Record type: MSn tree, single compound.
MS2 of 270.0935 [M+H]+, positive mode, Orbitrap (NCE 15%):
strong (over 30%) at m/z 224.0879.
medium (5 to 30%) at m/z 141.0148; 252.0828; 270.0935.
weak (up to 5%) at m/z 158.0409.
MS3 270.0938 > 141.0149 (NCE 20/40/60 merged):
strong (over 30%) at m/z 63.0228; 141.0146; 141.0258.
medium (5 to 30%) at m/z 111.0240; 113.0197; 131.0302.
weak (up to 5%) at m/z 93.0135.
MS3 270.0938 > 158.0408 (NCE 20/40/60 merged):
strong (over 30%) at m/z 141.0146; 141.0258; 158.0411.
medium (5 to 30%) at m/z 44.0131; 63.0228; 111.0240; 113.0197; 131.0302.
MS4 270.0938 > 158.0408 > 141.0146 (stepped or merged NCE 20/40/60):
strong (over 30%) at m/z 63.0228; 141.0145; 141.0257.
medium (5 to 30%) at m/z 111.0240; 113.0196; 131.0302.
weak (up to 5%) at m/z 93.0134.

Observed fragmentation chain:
C13H14F2NO3+ -(C6H11NO2)-> C7H3F2O+
C13H14F2NO3+ -(C6H8O2)-> C7H6F2NO+ -(H3N)-> C7H3F2O+
1. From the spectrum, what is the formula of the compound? C13H13F2NO3
2. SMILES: O=C(NC1(C(=O)O)CCCC1)c1cc(F)ccc1F
